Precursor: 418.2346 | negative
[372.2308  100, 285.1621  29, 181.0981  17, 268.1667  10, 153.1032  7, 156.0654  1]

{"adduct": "[M+HCOO]-", "neutral_mass": "373.2365", "formula": "C21H31N3O3", "neutral_losses": "CH2O2 (formic acid from the adduct) to 372.2308", "rdbe": "8", "groups": "amide; lactam; methoxy; tertiary amine; benzene ring; piperidine", "smiles": "COCCN1CC(C(=O)NC2CCN(CCc3ccccc3)CC2)CC1=O", "instrument": "Bruker timsTOF Pro 2", "collision_energy": "stepped 20/40/60 eV", "ccs": "212.3"}
